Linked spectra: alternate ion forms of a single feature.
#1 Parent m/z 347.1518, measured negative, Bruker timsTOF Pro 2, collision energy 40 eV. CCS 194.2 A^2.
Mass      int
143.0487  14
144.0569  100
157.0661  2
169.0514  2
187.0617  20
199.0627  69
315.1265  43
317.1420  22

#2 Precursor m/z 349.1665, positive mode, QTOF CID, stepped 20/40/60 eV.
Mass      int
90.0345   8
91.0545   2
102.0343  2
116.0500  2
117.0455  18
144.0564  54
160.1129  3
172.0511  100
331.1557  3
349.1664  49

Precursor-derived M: 348.1591 from 347.1518 as [M-H]-, 348.1592 from 349.1665 as [M+H]+.
- What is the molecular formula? C20H20N4O2
- Annotate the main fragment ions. from the [M-H]- precursor, 317.1420 C19H17N4O-; 315.1265 C19H15N4O-; 199.0627 C10H7N4O-; 187.0617 C9H7N4O-; 144.0569 C8H6N3-
- Deduced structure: O=C(c1ccc(-c2ncn[nH]2)cc1)N1CCC(CO)(c2ccccc2)C1
